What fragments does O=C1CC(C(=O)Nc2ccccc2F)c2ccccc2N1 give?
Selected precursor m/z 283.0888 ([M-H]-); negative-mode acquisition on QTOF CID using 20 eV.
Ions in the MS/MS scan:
110.040[0.084] / 144.044[0.051] / 146.061[1.000] / 172.039[0.062] / 235.087[0.076] / 283.090[0.307]
